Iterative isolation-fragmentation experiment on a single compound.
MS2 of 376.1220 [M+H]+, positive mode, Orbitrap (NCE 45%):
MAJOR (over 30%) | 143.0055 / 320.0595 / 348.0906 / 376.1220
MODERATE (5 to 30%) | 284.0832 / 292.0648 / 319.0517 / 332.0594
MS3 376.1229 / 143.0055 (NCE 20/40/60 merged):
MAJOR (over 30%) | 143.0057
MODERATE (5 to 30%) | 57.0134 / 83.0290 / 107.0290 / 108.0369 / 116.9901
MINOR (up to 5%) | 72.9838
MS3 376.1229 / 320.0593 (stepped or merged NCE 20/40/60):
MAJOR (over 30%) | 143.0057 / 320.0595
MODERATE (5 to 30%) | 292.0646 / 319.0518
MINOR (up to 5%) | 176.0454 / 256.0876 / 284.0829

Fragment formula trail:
C19H20ClFN3O2+, minus C12H15N3O2 gives C7H5ClF+
C19H20ClFN3O2+, minus C4H8 gives C15H12ClFN3O2+
What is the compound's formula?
C19H19ClFN3O2
Structure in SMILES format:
c12cc(OCC)c(OCC)cc1c(NCc1c(F)cccc1Cl)ncn2
